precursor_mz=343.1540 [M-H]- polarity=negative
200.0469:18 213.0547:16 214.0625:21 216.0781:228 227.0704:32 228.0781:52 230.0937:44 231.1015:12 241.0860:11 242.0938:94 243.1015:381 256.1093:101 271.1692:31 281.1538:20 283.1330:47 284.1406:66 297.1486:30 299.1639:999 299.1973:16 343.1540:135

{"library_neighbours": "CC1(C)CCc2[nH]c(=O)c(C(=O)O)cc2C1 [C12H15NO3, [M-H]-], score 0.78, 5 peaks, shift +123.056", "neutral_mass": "344.1624", "formula": "C20H24O5", "fragments": "299.1639 C19H23O3-, 243.1015 C15H15O3-, 216.0781 C13H12O3-", "neutral_losses": "CO2 (carbon dioxide) to 299.1639", "class": "Prenol lipids / Terpene lactones", "smiles": "CC(C)c1cc2c(c(O)c1O)C13CCCC(C)(C)C1C(OC3=O)C2=O", "name": "Galdosol", "main_family": "Lamiaceae", "instrument": "Orbitrap ID-X", "collision_energy": "60% (normalized)"}
